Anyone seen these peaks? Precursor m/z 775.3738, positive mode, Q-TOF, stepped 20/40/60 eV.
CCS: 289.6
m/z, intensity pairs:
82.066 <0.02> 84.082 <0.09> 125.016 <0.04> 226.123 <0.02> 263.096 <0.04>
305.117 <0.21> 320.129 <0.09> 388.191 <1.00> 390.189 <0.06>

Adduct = [2M+H]+
Formula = C20H26ClN5O
Precursor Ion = C40H53Cl2N10O2+
Smiles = O=C(c1cn(C2CCNCC2)nn1)N(Cc1ccccc1Cl)C1CCCC1
